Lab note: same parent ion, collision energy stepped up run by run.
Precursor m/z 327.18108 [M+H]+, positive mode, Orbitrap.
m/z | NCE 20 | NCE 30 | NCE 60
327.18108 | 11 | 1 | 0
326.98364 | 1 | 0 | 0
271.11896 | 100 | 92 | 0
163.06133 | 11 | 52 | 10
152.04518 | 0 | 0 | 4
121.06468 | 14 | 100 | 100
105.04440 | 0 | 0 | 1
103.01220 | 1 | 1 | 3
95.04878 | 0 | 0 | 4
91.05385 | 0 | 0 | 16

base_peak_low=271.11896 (C14H15N4O2+); base_peak_high=121.06468 (C8H9O+)
{"fragments": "271.11896 C14H15N4O2+, 163.06133 C7H7N4O+, 121.06468 C8H9O+, 91.05385 C7H7+", "formula": "C18H22N4O2", "smiles": "COc1cccc(Cn2nc(C)c3cnn(C(C)(C)C)c3c2=O)c1"}
